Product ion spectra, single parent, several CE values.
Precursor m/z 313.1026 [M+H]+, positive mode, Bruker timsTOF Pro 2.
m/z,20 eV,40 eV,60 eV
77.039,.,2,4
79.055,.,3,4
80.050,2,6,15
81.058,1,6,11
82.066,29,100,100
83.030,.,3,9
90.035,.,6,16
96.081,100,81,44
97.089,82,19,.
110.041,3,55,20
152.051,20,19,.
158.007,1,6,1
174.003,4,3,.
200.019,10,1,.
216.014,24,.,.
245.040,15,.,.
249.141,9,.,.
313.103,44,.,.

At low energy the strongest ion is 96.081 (C6H10N+), but at high energy 82.066 (C5H8N+) outgrows it.
Assign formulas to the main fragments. 245.040 C9H10FN2O3S+, 216.014 C8H7FNO3S+, 200.019 C8H7FNO2S+, 152.051 C8H7FNO+, 110.041 C6H5FN+, 97.089 C6H11N+, 96.081 C6H10N+, 82.066 C5H8N+. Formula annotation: C14H17FN2O3S. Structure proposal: c1c(S(=O)(=O)N2CCCC3CC32)ccc(F)c1NC(C)=O. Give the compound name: N-(5-{2-azabicyclo[4.1.0]heptane-2-sulfonyl}-2-fluorophenyl)acetamide.
